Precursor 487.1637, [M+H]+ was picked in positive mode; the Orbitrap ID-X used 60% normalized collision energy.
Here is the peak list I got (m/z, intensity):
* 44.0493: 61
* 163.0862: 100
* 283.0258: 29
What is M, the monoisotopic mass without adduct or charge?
486.1571
Which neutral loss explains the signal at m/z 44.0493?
C24H18ClN5O2
Which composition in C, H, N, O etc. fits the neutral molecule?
C26H23ClN6O2
Anyone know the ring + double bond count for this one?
18
Which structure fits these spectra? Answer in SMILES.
O=C(Nc1ccc(C2=NCCN2)cc1)c1ccc(C(=O)Nc2ccc(C3=NCCN3)cc2)c(Cl)c1
Structure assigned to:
Wander
